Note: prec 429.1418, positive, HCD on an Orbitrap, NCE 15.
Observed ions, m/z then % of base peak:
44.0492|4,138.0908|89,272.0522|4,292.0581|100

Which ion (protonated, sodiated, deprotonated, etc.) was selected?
[M+H]+
Monoisotopic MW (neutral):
428.1348
Candidate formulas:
C23H19F3N2O3 (-0.6 ppm), C18H25N2O8P (-0.8 ppm), C21H24N4O2S2 (+1.1 ppm), C19H25ClN2O7 (-1.2 ppm), C16H19F3N8OS (-2.2 ppm); 116 CHNOPSFCl formulas within 5 ppm
From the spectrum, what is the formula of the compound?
C23H19F3N2O3
Which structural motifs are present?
amide, benzene ring, trifluoromethyl
Canonical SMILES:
O=C(NCCOc1ccccc1)c1ccccc1NC(=O)c1ccccc1C(F)(F)F
What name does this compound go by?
N-(2-phenoxyethyl)-2-{[2-(trifluoromethyl)benzoyl]amino}benzamide
